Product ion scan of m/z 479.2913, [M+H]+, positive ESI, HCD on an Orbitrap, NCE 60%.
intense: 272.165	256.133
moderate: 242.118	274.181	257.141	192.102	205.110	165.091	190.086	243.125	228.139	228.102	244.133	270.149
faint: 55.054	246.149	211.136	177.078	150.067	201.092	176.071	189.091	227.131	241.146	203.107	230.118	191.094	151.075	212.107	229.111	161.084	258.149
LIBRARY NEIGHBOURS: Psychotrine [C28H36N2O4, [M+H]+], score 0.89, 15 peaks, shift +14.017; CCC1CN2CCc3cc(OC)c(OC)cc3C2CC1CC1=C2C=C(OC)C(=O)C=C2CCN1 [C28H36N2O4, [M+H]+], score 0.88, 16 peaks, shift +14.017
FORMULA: C29H38N2O4
CLASS: Alkaloids and derivatives > Emetine alkaloids
SMILES: CCC1CN2CCc3cc(OC)c(OC)cc3C2CC1CC1=NCCc2cc(OC)c(OC)cc21
